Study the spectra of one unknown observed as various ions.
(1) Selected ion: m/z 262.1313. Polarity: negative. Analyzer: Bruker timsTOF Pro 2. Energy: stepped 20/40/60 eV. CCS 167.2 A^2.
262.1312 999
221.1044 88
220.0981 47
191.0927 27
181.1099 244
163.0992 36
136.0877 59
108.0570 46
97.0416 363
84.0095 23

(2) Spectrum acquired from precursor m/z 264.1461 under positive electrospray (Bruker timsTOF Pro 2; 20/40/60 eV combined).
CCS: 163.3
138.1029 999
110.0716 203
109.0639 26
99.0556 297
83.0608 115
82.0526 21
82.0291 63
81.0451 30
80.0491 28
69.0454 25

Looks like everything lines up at 263.1386 from 262.1313 as [M-H]-, 263.1388 from 264.1461 as [M+H]+ neutral.
Formula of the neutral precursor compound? C12H17N5O2
Annotated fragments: from the [M-H]- precursor, 181.1099 C8H13N4O-, 163.0992 C8H11N4-, 136.0877 C7H10N3-, 108.0570 C5H6N3-, 97.0416 C4H5N2O-
Top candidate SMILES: CCn1cc(NC(C)C(=O)Nc2cc(C)no2)cn1
